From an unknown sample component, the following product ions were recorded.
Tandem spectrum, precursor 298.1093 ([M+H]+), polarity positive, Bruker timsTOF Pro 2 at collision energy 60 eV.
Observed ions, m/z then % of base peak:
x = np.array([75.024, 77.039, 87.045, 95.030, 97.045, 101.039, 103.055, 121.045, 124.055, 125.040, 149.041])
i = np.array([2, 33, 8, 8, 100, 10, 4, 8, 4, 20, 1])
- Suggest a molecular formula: C14H16FNO5
- 2D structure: c1(C(CC(=O)O)NC(=O)C2COCCO2)ccc(F)cc1
